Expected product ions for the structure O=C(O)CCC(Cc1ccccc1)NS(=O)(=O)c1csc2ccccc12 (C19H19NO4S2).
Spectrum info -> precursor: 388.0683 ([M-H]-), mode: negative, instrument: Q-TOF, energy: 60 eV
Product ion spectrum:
77.966:100 133.012:84 137.007:6 148.023:27 149.007:9 164.017:7 211.985:65
